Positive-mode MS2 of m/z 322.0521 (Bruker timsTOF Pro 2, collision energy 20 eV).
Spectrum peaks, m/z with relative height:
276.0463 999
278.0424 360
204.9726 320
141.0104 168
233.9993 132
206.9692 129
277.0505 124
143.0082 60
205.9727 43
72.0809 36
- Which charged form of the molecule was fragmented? [M+H]+
- Ion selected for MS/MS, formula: C12H17ClNO5S+
- How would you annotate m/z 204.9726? C7H6ClO3S+
- Losses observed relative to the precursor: CH2O2 (formic acid (or H2O + CO)) to 276.0463
- What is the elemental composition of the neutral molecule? C12H16ClNO5S
- Substructure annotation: carboxylic acid; methoxy; sulfonamide; benzene ring; aryl chloride
- Structure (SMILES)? CCCN(CC(=O)O)S(=O)(=O)c1cc(OC)ccc1Cl
